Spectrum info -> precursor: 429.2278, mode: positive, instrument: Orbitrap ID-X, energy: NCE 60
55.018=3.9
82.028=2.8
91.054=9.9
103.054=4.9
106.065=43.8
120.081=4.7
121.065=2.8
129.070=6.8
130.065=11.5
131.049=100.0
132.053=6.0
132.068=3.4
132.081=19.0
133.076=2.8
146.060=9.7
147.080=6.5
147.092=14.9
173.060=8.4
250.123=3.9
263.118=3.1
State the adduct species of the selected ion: [M+H]+
What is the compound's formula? C26H28N4O2
Annotate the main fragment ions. 173.060 C11H9O2+; 147.092 C9H11N2+; 146.060 C9H8NO+; 132.081 C9H10N+; 131.049 C9H7O+; 130.065 C9H8N+; 106.065 C7H8N+; 91.054 C7H7+
Assign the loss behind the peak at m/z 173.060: C15H20N4
Which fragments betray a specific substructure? 91.054 = benzyl/tropylium
Proposed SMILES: Nc1ccccc1NC(=O)c1ccc(CCCC(=O)Nc2ccc(C3CC3N)cc2)cc1
Known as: CORIN
